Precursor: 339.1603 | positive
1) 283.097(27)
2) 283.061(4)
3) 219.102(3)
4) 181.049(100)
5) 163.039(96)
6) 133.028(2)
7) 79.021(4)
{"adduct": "[M+H]+", "formula": "C21H22O4", "class": "Phenylpropanoids and polyketides / Linear 1,3-diarylpropanoids", "np_class": "Shikimates and Phenylpropanoids / Flavonoids", "groups": "ketone, phenol, methoxy, benzene ring, prenyl", "smiles": "COc1ccc(C(=O)C=Cc2ccc(O)cc2)c(O)c1CC=C(C)C", "name": "4-Hydroxyderricin", "instrument": "Orbitrap ID-X", "collision_energy": "30% (normalized)"}
